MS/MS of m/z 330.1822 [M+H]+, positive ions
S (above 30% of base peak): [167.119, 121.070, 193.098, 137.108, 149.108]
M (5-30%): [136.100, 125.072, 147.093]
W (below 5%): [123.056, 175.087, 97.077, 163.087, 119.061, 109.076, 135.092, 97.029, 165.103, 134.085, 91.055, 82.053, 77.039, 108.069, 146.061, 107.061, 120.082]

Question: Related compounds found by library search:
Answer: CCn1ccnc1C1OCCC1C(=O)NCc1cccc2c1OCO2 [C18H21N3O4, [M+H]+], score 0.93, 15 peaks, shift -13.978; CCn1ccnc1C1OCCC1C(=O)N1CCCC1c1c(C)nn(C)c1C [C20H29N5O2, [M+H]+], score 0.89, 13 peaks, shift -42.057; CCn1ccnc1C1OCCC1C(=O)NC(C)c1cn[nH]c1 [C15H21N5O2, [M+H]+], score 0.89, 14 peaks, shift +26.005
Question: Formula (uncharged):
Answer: C18H23N3O3
Question: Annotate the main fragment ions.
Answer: 193.098 C10H13N2O2+; 167.119 C9H15N2O+; 149.108 C9H13N2+; 137.108 C8H13N2+; 136.100 C8H12N2+
Question: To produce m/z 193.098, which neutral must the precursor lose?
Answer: C8H11NO
Question: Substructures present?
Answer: amide, alcohol, benzene ring, imidazole
Question: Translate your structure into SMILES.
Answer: CCn1ccnc1C1OCCC1C(=O)NCc1cccc(CO)c1
Question: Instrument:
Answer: Bruker timsTOF Pro 2
Question: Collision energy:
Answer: 40 eV
Question: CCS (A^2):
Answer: 181.1
